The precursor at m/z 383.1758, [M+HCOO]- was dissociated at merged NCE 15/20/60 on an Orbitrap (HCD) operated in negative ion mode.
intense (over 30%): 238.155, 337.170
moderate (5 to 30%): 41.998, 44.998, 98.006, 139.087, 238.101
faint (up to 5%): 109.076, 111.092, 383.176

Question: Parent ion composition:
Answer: C17H27N4O4S-
Question: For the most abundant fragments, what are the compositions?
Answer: 337.170 C16H25N4O2S-, 238.155 C12H20N3O2-, 238.101 C11H16N3OS-, 139.087 C7H11N2O-, 98.006 C4H4NS-, 41.998 CNO-
Question: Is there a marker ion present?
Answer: 41.998 = cyanate
Question: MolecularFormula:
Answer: C16H26N4O2S
Question: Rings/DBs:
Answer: 6
Question: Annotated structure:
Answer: CC(C)(C)NC(=O)N1CCC(CNC(=O)Nc2cccs2)CC1
